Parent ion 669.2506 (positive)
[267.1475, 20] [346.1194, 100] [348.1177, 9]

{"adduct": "[2M+Na]+", "formula": "C15H21N3O3S", "fragments": "346.1194 C15H21N3NaO3S+, 267.1475 C15H20N2NaO+", "groups": "amide; sulfonamide; benzene ring; piperidine", "name": "4-(2-methyl-2,3-dihydro-1H-indole-1-carbonyl)piperidine-1-sulfonamide", "smiles": "CC1Cc2ccccc2N1C(=O)C1CCN(S(N)(=O)=O)CC1", "instrument": "Bruker timsTOF Pro 2", "collision_energy": "stepped 20/40/60 eV", "ccs": "245.8"}
